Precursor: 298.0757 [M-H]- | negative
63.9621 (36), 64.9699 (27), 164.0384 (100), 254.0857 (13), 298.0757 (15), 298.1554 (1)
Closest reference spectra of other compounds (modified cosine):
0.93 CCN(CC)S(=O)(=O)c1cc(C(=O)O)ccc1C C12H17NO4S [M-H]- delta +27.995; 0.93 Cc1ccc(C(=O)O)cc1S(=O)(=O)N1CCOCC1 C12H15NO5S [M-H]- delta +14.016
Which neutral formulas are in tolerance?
C8H16Cl2FN7 (+0.5 ppm), C9H13F4N5S (+0.7 ppm), C13H17NO5S (+0.8 ppm); 18 CHNOPSFCl formulas within 5 ppm
Q: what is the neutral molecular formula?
C13H17NO5S
Structure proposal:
Cc1c(C(=O)O)cccc1S(=O)(=O)N1CCOC(C)C1
MS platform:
Orbitrap ID-X
Collision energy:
merged NCE 20/30/60
